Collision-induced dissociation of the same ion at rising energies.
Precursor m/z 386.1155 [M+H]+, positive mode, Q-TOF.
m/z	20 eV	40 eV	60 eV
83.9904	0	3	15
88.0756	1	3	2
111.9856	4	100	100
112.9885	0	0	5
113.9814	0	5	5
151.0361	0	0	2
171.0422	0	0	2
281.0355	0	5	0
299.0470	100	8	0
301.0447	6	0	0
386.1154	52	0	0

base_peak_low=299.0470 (C13H10F3N2OS+); base_peak_high=111.9856 (C4H2NOS+)
Label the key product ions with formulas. 299.0470 C13H10F3N2OS+, 111.9856 C4H2NOS+, 83.9904 C3H2NS+
Formula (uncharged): C17H18F3N3O2S
What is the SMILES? O=C(NCC(c1ccc(C(F)(F)F)cc1)N1CCOCC1)c1cscn1
